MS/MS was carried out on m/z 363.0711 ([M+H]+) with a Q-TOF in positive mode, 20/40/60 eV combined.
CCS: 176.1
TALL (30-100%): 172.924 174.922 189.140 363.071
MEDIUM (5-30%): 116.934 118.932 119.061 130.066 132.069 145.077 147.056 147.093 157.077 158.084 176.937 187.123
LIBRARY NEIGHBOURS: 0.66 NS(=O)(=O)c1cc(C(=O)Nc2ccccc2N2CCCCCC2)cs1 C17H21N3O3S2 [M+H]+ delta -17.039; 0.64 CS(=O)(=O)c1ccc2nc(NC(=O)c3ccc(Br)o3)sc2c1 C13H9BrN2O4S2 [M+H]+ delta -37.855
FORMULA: C17H19BrN2O2
FRAGMENTS: 189.140 C12H17N2+, 172.924 C5H2BrO2+, 158.084 C10H10N2+
SMILES: O=C(Nc1ccccc1N1CCCCCC1)c1ccc(Br)o1
